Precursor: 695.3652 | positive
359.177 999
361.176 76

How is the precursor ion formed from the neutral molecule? [2M+Na]+
What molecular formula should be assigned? C18H28N2O2S
Note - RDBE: 6
Instrument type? Bruker timsTOF Pro 2
Which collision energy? 40 eV
CCS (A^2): 260.1
